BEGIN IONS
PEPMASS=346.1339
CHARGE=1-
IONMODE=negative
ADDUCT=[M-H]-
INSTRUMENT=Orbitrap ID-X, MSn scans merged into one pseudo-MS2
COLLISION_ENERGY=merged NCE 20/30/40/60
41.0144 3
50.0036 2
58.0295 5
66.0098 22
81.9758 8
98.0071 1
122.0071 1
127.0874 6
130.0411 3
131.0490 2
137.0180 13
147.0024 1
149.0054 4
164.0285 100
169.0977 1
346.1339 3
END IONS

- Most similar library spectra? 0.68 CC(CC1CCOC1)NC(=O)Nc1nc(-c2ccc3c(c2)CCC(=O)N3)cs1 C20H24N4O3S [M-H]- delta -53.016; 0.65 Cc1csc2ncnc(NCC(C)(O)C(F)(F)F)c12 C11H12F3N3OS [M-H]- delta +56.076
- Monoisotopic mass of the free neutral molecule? 347.1416
- Give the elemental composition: C16H21N5O2S
- Which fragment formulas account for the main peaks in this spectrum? 164.0285 C7H6N3S-, 137.0180 C6H5N2S-, 127.0874 C6H11N2O-
- What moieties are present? amide, piperazine, thiophene, pyrimidine
- SMILES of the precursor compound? CC(=O)N1CCN(C(=O)CCNc2ncnc3scc(C)c23)CC1
